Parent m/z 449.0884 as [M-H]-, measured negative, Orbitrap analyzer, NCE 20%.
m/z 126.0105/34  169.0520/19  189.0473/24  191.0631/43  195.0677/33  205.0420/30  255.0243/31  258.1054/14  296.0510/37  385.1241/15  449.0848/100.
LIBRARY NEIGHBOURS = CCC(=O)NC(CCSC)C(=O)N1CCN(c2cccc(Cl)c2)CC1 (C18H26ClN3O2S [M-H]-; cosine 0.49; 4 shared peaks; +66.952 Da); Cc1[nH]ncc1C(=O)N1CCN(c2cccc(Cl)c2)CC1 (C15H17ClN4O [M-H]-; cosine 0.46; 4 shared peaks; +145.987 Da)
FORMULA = C20H23ClN4O2S2
CLASS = Organoheterocyclic compounds > Diazinanes > Piperazines
SMILES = Cc1cc(-c2c(C)sc(C)c2S(=O)(=O)N2CCN(c3cccc(Cl)c3)CC2)n[nH]1
NAME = 1-(3-CHLOROPHENYL)-4-{[2,5-DIMETHYL-4-(3-METHYL-1H-PYRAZOL-5-YL)THIOPHEN-3-YL]SULFONYL}PIPERAZINE
